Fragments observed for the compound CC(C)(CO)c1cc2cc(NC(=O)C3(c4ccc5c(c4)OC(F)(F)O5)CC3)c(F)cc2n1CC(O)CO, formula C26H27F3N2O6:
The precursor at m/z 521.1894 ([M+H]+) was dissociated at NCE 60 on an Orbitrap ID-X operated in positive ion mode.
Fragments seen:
[131.0490: 100%, 103.0541: 68%, 197.0406: 55%, 223.0875: 33%, 163.0664: 20%, 149.0508: 9%, 229.0769: 7%, 175.0665: 4%, 217.0769: 4%, 189.0822: 4%, 224.0954: 4%, 237.1033: 3%, 243.0924: 3%, 148.0555: 3%, 359.0630: 3%, 205.0769: 3%]
